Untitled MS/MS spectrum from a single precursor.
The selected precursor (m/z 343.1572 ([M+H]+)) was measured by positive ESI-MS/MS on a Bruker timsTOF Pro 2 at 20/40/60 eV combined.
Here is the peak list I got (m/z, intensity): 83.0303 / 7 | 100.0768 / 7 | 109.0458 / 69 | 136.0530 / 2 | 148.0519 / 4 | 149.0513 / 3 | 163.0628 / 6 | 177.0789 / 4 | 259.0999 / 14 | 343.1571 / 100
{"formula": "C18H19FN4O2", "smiles": "Cc1noc2ncnc(N(Cc3cccc(F)c3)CC3CCCO3)c12", "name": "N-[(3-fluorophenyl)methyl]-3-methyl-N-[(oxolan-2-yl)methyl]-[1,2]oxazolo[5,4-d]pyrimidin-4-amine"}
